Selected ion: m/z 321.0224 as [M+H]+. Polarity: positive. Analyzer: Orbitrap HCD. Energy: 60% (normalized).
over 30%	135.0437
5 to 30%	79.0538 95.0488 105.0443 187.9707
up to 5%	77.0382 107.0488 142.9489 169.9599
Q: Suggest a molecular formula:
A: C14H13BrN2O2
Q: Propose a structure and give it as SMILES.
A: COc1ccccc1C(=O)Nc1ccc(Br)c(C)n1
Q: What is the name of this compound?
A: N-(5-bromo-6-methylpyridin-2-yl)-2-methoxybenzamide
